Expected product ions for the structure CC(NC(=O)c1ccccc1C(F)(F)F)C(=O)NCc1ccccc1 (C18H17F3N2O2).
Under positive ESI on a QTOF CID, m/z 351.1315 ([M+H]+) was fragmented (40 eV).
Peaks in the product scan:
173.0218(1000)(C8H4F3O+) 91.0552(180) 145.0269(81)(C7H4F3+)
